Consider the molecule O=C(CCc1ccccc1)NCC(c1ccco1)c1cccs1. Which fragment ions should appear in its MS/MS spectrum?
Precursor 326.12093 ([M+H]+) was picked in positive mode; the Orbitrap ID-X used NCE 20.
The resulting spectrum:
large at m/z 177.03679 [C10H9OS+], 150.09122 [C9H12NO+].
medium at m/z 126.03703 [C6H8NS+], 110.05985 [C6H8NO+], 133.06466 [C9H9O+], 105.06969 [C8H9+], 109.01051 [C6H5S+], 258.09476 [C15H16NOS+].
small at m/z 242.11768 [C15H16NO2+], 194.06341 [C10H12NOS+], 93.03331 [C6H5O+].
